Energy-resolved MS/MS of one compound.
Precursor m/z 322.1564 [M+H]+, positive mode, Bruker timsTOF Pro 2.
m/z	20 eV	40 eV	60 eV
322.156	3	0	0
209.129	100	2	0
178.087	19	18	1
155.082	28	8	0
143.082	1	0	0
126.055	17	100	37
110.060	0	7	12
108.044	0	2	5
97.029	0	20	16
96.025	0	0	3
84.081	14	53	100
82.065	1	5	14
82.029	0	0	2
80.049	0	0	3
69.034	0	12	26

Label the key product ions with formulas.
178.087 C10H12NO2+, 126.055 C6H8NO2+, 110.060 C6H8NO+, 97.029 C5H5O2+, 84.081 C5H10N+, 82.065 C5H8N+, 69.034 C4H5O+
Formula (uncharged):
C16H20FN3O3
Which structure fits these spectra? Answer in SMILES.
CNC(=O)C1(C(=O)N2CCCC(Oc3ncccc3F)C2)CC1
